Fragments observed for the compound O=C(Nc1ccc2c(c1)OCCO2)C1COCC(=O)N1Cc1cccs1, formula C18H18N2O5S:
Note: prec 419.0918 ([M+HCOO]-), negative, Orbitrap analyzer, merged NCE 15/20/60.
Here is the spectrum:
mz|RelativeIntensity
82.9954|450
121.0163|27
122.0241|84
138.0376|128
149.0111|337
150.0189|30
176.0345|22
345.0551|53
373.0862|999
